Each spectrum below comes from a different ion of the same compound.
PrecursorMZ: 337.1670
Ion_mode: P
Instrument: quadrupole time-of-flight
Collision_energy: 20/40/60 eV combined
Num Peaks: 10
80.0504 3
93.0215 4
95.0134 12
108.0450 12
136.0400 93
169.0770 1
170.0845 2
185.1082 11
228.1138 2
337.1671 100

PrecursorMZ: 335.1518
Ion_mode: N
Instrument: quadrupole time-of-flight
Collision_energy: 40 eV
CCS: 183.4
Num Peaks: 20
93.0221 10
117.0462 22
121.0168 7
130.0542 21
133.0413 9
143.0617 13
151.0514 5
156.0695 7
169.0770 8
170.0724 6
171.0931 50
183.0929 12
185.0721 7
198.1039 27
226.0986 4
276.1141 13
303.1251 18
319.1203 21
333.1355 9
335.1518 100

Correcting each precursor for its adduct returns 336.1597 from 337.1670 as [M+H]+; 336.1591 from 335.1518 as [M-H]-.
formula	C19H20N4O2
fragments	from the [M+H]+ precursor, 185.1082 C12H13N2+; 136.0400 C7H6NO2+; 108.0450 C6H6NO+
smiles	COc1ccc(C(=O)N2CCCC(c3nc4ccccc4[nH]3)C2)cn1
name	2-[1-(6-methoxypyridine-3-carbonyl)piperidin-3-yl]-1H-1,3-benzodiazole
